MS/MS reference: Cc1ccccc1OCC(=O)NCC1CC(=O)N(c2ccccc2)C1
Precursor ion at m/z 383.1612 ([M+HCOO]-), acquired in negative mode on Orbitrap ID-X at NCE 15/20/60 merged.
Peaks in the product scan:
44.9977 <100>
92.0500 <3> <C6H6N->
106.0657 <10> <C7H8N->
107.0497 <47> <C7H7O->
160.0761 <5> <C10H10NO->
174.0918 <3> <C11H12NO->
279.1498 <7> <C18H19N2O->
337.1557 <81> <C20H21N2O3->
